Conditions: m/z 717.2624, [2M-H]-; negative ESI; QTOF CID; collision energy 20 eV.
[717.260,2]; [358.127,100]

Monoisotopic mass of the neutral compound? 359.1344. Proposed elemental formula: C17H20F3NO4.
